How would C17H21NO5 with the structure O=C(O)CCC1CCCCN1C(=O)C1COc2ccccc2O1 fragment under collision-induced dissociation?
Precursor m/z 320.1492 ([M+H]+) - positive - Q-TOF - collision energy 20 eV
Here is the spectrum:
- dominant: 140.108
- intermediate: 135.045; 302.140; 320.150
- minor: 123.081
Ion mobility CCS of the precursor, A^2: 169.4
